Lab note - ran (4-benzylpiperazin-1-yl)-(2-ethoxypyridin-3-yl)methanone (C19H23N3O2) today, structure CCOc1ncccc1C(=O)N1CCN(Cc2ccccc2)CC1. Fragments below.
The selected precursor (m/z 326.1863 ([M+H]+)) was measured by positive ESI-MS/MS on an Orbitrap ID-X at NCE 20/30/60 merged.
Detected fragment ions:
BIG PEAKS (> 30 %): 122.023,150.055,326.186
MID-SIZE PEAKS (5–30 %): 91.054,112.039,122.060
SMALL PEAKS (≤ 5 %): 124.039
